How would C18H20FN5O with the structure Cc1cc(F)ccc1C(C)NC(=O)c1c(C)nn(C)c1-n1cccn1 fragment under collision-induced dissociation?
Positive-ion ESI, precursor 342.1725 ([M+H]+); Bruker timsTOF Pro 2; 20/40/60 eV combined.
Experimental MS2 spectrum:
strong, above 30% of base peak: 137.0771 189.0782
medium, 5-30%: 91.0547 115.0550 117.0707 206.1044 342.1728
weak, below 5%: 109.0454 135.0626 162.0670
CCS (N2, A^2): 180.7
